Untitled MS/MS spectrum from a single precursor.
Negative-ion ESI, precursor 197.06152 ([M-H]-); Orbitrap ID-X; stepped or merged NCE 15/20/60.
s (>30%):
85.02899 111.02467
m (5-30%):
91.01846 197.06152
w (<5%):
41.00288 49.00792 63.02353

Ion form [M-H]-; neutral M computed as 197.06152 + 1.0073 = 198.0688.
Mass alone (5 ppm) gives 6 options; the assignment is C10H11FO3, error -2.2 ppm, RDBE 5.
Proposed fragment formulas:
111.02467 C6H4FO-, loss of C4H6O2
91.01846 C6H3O-, loss of C4H7FO2
85.02899 C4H5O2-, loss of C6H5FO
41.00288 C2HO-, loss of C8H9FO2
Observed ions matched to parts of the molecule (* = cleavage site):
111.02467 *Oc1ccc(F)cc1
91.01846 *Oc1ccc(*)cc1
85.02899 *C(C)(C)C(=O)O
Final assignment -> 2-(4-fluorophenoxy)-2-methylpropanoic acid, C10H11FO3, CC(C)(Oc1ccc(F)cc1)C(=O)O
